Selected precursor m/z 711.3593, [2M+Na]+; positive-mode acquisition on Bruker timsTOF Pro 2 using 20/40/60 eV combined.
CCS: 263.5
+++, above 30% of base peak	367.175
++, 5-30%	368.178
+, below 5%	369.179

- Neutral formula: C18H24N4O3
